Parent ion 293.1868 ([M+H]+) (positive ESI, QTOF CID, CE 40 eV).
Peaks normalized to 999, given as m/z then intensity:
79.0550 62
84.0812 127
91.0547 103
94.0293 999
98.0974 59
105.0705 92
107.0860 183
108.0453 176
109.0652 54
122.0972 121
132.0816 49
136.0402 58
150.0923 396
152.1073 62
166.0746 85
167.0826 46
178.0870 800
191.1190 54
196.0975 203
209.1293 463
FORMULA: C16H24N2O3
SMILES: CC(C)Cc1cc(C(=O)N(C)CC2CCCO2)cc(O)n1
NAME: 2-hydroxy-N-methyl-6-(2-methylpropyl)-N-{[(2S)-oxolan-2-yl]methyl}pyridine-4-carboxamide
